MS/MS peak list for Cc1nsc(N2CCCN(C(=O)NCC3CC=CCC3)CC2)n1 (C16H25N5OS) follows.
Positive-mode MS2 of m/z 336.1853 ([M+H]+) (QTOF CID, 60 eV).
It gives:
mid: m/z 70.0291,82.0651,84.0811,95.0864,102.0378,116.0288,126.1033,141.0492,197.0486,199.1011
high: m/z 74.0061,86.0066,87.0013,88.0220,101.0176,113.0174,115.0333,128.0285,142.0444,156.0597
CCS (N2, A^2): 172.9
